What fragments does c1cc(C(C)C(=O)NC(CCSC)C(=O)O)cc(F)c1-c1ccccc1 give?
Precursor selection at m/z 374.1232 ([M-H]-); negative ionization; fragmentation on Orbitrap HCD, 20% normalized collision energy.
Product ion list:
46.9955 (83, CH3S-), 148.0426 (999), 199.0914 (161, C14H12F-), 330.1312 (22, C19H21FNOS-), 374.1208 (327, C20H21FNO3S-)
